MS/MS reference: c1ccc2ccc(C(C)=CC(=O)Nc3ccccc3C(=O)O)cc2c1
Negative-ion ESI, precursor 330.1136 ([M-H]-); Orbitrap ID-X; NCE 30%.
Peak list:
strong (>30%): 136.040
medium (5-30%): 92.050 193.065
weak (<5%): 158.061
